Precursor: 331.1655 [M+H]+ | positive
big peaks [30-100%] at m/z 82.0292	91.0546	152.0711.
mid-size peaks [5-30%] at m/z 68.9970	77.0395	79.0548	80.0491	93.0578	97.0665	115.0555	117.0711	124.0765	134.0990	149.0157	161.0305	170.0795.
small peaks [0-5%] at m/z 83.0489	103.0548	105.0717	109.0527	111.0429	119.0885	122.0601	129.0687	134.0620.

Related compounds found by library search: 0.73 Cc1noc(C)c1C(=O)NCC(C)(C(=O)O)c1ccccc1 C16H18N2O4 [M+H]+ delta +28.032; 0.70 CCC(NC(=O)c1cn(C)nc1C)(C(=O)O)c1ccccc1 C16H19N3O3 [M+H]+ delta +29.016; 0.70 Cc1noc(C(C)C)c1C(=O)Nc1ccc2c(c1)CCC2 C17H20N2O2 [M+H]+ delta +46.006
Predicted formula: C18H22N2O4
Note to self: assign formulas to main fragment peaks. 152.0711 C8H10NO2+; 91.0546 C7H7+; 82.0292 C4H4NO+
Indicative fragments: 77.0395 = phenyl
Report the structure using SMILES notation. Cc1noc(C(C)C)c1C(=O)NCC(C)(C(=O)O)c1ccccc1
Which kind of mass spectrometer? Bruker timsTOF Pro 2
Collision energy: 60 eV
CCS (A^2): 175.9
